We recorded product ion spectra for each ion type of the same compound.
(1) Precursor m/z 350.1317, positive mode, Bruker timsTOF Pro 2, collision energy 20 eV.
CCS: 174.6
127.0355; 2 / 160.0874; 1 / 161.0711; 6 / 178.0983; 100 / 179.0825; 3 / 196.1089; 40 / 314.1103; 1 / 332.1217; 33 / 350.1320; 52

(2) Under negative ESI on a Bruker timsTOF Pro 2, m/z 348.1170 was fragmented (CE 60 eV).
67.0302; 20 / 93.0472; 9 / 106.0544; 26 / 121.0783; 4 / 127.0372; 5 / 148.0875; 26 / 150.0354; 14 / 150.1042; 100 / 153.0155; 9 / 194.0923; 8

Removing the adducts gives 349.1244 from 350.1317 as [M+H]+; 349.1243 from 348.1170 as [M-H]-.
Q: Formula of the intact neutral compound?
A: C17H17F2N3O3
Q: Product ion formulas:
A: from the [M-H]- precursor, 194.0923 C9H12N3O2-; 153.0155 C8H3F2O-; 150.1042 C8H12N3-; 148.0875 C8H10N3-; 67.0302 C3H3N2-
Q: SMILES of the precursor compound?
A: C(C(=O)N1CCCCC1c1[nH]ncc1C(=O)O)c1ccc(F)cc1F
